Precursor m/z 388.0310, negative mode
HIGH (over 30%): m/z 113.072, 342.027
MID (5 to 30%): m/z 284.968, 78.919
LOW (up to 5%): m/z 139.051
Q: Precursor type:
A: [M+HCOO]-
Q: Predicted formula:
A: C13H15BrFN3O2
Q: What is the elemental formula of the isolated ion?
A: C14H16BrFN3O4-
Q: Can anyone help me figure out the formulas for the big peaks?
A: 342.027 C13H14BrFN3O2-; 284.968 C10H7BrFN2O2-; 139.051 C6H7N2O2-; 113.072 C5H9N2O-; 78.919 Br-
Q: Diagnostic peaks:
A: 78.919 = bromide
Q: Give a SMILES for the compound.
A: C=CCNC(=O)CNC(=O)NCc1ccc(F)cc1Br
Q: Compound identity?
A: 2-({[(2-bromo-4-fluorophenyl)methyl]carbamoyl}amino)-N-(prop-2-en-1-yl)acetamide
Q: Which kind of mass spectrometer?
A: Bruker timsTOF Pro 2
Q: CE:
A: stepped 20/40/60 eV
Q: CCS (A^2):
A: 178.4
